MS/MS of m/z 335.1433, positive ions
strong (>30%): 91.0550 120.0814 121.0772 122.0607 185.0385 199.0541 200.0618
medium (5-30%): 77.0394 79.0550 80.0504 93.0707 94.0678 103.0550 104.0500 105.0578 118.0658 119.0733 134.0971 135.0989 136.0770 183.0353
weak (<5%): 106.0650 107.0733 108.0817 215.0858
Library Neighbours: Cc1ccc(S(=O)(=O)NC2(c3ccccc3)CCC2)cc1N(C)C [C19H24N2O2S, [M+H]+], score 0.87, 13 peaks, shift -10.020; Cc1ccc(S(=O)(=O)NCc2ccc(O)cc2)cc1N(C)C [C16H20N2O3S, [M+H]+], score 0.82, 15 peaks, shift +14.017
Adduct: [M+H]+
Neutral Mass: 334.1351
Candidate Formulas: C25H18O (+0.8 ppm), C7H18ClF3N10 (+1.1 ppm), C8H24FN6O3PS (+2.4 ppm), C17H22N2O3S (+2.7 ppm), C20H18F4 (+4.7 ppm); 62 CHNOPSFCl formulas within 10 ppm
Formula: C17H22N2O3S
Diagnostic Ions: 91.0550 = benzyl/tropylium, 77.0394 = phenyl
Smiles: Cc1ccc(S(=O)(=O)NC(CO)c2ccccc2)cc1N(C)C
Instrument: Bruker timsTOF Pro 2
Collision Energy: 60 eV
Ccs: 179.8
